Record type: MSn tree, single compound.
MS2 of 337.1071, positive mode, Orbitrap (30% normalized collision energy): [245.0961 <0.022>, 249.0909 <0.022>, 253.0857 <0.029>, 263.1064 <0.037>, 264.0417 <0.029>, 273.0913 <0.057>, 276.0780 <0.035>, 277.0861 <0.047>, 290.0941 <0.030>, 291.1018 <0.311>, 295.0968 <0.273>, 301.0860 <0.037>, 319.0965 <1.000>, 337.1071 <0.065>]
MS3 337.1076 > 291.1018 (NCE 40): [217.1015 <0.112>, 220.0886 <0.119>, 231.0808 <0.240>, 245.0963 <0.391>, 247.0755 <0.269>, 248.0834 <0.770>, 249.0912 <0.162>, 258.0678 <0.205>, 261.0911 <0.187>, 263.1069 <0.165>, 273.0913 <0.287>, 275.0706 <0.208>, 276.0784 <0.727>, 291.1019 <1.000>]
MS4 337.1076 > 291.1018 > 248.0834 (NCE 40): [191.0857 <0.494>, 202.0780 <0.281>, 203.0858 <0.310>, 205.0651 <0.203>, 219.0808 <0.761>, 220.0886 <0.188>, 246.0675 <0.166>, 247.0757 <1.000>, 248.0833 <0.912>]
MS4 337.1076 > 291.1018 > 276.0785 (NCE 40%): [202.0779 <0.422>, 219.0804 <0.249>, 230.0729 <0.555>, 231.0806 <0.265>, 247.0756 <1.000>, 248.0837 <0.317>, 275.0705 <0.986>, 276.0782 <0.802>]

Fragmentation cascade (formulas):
C20H17O5+ -(CH2O2)-> C19H15O3+ -(C2H3O)-> C17H12O2+
C20H17O5+ -(CH2O2)-> C19H15O3+ -(CH3)-> C18H12O3+
1. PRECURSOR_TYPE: [M+H]+
2. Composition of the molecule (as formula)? C20H16O5
3. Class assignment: Phenylpropanoids and polyketides / Angucyclines
4. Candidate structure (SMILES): c12ccc3c(c1C(=O)CC(C)(O)C2)C(=O)c1cccc(OC)c1C3=O
5. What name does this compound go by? 8-O-methyltetrangomycin
6. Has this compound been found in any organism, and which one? Streptomyces tsusimaensis, Streptomyces mediolani and 3 more
